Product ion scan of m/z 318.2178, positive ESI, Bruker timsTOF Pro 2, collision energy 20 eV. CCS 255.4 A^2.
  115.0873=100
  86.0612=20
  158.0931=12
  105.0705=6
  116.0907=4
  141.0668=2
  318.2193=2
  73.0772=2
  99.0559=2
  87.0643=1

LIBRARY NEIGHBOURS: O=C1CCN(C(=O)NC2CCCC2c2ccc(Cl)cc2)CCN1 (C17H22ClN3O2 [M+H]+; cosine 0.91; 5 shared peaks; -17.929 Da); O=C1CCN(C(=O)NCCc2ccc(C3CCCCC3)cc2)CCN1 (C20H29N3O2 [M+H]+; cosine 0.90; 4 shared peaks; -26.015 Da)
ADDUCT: [M+H]+
NEUTRAL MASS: 317.2103
FORMULA: C18H27N3O2
PRECURSOR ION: C18H28N3O2+
GROUPS: lactam; urea; benzene ring
SMILES: CCC(NC(=O)N1CCNC(=O)CC1)C(C)(C)c1ccccc1
